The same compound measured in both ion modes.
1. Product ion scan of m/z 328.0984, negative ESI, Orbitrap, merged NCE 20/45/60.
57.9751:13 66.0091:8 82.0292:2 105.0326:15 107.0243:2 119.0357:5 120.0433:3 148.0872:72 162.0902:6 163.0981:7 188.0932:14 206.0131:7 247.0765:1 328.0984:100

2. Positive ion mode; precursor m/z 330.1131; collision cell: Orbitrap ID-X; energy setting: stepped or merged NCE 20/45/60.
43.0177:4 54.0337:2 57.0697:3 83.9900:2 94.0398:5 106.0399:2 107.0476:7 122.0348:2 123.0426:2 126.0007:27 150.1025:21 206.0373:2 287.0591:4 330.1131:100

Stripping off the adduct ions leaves 329.1057 from 328.0984 as [M-H]-; 329.1058 from 330.1131 as [M+H]+.
Formula	C14H15N7OS
Fragments	from the [M-H]- precursor, 206.0131 C7H4N5OS-
Smiles	Cc1cc(-c2nn3c(-c4cc(CC(C)C)[nH]n4)nnc3s2)no1
